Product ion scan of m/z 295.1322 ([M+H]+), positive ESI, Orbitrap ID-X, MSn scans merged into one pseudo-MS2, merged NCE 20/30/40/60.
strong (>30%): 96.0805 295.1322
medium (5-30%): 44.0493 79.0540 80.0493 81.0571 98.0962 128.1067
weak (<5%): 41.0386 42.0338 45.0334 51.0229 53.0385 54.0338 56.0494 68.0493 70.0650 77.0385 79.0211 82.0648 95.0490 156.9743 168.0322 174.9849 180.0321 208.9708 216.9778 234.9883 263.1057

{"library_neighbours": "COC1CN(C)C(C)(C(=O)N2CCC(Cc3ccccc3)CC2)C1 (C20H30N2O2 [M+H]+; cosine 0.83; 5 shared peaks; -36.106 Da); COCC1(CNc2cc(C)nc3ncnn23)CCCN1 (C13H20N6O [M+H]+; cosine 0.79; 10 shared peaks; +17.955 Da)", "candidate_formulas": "C14H19ClN4O (+0.6 ppm), C17H20F2S (-1.5 ppm), C14H27ClS2 (+2.2 ppm); 16 CHNOPSFCl formulas within 5 ppm", "formula": "C14H19ClN4O", "precursor_ion": "C14H20ClN4O+", "diagnostic_ions": "70.0650 = pyrrolinium (proline/pyrrolidine immonium)", "groups": "methoxy, secondary amine, nitrile, pyridine, pyrrolidine, aryl chloride", "smiles": "COCC1(CNc2nc(C)c(C#N)cc2Cl)CCCN1"}
